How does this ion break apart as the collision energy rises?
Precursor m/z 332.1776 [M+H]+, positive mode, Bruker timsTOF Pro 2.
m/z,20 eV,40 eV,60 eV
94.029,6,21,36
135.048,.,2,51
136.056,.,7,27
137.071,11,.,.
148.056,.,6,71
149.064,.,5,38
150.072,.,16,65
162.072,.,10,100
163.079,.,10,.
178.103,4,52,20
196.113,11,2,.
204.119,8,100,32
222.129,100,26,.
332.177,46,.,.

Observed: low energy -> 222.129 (C13H17FNO+) base peak; high energy -> 162.072 (C10H9FN+) base peak.
Question: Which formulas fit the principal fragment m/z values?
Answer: 222.129 C13H17FNO+; 204.119 C13H15FN+; 196.113 C11H15FNO+; 178.103 C11H13FN+; 162.072 C10H9FN+; 150.072 C9H9FN+; 149.064 C9H8FN+; 148.056 C9H7FN+
Question: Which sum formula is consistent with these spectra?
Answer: C18H22FN3O2
Question: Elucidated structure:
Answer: CC(NC(=O)c1ccc[nH]1)c1cc(F)ccc1N1CCC(O)CC1
